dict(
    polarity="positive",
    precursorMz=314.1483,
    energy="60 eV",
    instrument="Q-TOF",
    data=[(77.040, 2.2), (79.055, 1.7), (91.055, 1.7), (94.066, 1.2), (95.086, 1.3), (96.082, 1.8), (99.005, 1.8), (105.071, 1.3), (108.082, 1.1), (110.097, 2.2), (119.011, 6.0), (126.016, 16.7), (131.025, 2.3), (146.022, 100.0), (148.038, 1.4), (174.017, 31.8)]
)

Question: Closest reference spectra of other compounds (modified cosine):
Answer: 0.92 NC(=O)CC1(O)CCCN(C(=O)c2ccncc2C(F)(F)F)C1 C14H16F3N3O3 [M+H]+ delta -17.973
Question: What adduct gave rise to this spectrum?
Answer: [M+H]+
Question: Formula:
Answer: C15H18F3N3O
Question: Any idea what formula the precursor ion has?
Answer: C15H19F3N3O+
Question: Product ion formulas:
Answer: 174.017 C7H3F3NO+, 146.022 C6H3F3N+
Question: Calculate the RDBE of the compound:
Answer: 7
Question: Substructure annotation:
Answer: amide, secondary amine, pyridine, piperidine, pyrrolidine, trifluoromethyl
Question: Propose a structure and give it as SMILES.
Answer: C1CCC2(CCN(C(=O)c3cnccc3C(F)(F)F)C2)CN1
